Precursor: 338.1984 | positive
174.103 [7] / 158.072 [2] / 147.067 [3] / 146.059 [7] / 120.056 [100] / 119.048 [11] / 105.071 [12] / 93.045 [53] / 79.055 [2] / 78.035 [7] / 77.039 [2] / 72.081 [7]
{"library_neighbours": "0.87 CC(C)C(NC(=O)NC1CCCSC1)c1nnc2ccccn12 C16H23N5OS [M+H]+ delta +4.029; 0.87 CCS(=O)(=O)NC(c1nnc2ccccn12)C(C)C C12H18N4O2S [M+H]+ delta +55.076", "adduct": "[M+H]+", "neutral_mass": "337.1903", "formula": "C19H23N5O", "fragments": "120.056 C6H6N3+, 105.071 C8H9+, 93.045 C5H5N2+", "smiles": "Cc1ccc(CNC(=O)NC(c2nnc3ccccn23)C(C)C)cc1", "name": "3-(2-methyl-1-{[1,2,4]triazolo[4,3-a]pyridin-3-yl}propyl)-1-[(4-methylphenyl)methyl]urea", "instrument": "Bruker timsTOF Pro 2", "collision_energy": "60 eV", "ccs": "183.6"}
